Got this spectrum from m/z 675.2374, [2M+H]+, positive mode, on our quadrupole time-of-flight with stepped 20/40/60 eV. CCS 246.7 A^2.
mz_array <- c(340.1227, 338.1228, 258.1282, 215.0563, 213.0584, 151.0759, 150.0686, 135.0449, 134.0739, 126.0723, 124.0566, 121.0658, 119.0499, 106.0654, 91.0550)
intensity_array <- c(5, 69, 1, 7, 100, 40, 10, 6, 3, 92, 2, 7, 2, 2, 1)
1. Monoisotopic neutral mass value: 337.1148
2. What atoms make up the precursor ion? C34H41F2N2O6S2+
3. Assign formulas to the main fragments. 213.0584 C10H13O3S+
4. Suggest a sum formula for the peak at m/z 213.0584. C10H13O3S+
5. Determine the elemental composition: C17H20FNO3S
6. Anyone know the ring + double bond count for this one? 8
7. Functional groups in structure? methoxy; aniline nitrogen; benzene ring; aryl fluoride
8. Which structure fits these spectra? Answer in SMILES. COc1cc(C(C)Nc2ccc(C)cc2F)ccc1S(C)(=O)=O
